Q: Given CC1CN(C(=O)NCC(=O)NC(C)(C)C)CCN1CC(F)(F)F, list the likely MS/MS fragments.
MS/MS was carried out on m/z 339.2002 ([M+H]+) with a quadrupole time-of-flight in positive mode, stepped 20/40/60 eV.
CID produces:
strong (>30%): 183.1109 [C7H14F3N2+] 209.0903 [C8H12F3N2O+] 266.1113 [C10H15F3N3O2+]
medium (5-30%): 101.0352 [C3H5N2O2+] 126.0531 [C4H7F3N+] 153.0641 [C5H8F3N2+] 167.0796 [C6H10F3N2+] 238.1164 [C9H15F3N3O+]
Ion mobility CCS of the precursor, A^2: 183.8
